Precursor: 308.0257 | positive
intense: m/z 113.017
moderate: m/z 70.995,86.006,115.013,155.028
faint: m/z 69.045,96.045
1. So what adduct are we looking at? [M+H]+
2. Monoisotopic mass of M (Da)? 307.0182
3. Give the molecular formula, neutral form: C13H10ClN3O2S
4. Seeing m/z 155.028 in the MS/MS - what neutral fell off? C7H4ClNO
5. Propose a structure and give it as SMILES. c1(COc2ccc(C#N)c(Cl)c2)csc(NC(C)=O)n1
6. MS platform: Bruker timsTOF Pro 2
7. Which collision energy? 40 eV
8. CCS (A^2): 174.2
